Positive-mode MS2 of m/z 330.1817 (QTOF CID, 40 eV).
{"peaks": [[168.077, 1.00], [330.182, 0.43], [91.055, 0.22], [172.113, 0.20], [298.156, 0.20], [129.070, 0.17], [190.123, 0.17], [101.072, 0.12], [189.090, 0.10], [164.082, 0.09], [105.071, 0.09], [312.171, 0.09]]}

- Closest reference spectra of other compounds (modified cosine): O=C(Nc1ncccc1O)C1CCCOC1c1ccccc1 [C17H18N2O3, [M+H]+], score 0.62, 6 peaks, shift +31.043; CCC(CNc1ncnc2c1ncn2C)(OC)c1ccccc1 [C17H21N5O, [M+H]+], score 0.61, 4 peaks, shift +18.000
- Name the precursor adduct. [M+H]+
- Formula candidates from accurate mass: C18H23N3O3 (+1.5 ppm), C16H28NO4P (-3.6 ppm), C18H23F4N (-6.8 ppm), C14H29ClFNO4 (-7.6 ppm), C12H28ClN3O5 (+8.1 ppm); 35 CHNOPSFCl formulas within 10 ppm
- Which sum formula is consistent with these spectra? C18H23N3O3
- Which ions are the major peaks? 172.113 C12H14N+, 168.077 C7H10N3O2+, 91.055 C7H7+
- Mass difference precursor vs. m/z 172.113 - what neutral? C6H10N2O3
- functional_groups: alcohol, methoxy, benzene ring, piperidine, pyrimidine
- Structure, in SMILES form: n1c(N2CCC(CO)(c3ccccc3)CC2)cc(O)nc1COC
- Compound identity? 6-[4-(hydroxymethyl)-4-phenylpiperidin-1-yl]-2-(methoxymethyl)pyrimidin-4-ol
